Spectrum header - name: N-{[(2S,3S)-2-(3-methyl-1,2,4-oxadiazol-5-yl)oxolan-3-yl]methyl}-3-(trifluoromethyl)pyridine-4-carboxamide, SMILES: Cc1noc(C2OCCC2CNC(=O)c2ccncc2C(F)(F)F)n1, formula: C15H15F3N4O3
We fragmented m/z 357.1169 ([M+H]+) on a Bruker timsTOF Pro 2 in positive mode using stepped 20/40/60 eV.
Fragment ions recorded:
357.117 100 C15H16F3N4O3+
339.106 2 C15H14F3N4O2+
301.081 2
273.085 13 C12H12F3N2O2+
203.043 9 C8H6F3N2O+
174.017 32 C7H3F3NO+
167.082 21
155.082 7
148.038 17 C6H5F3N+
147.030 16
146.022 23 C6H3F3N+
137.071 3 C7H9N2O+
128.031 3 C6H4F2N+
126.055 3 C6H8NO2+
119.011 2
83.050 86 C5H7O+
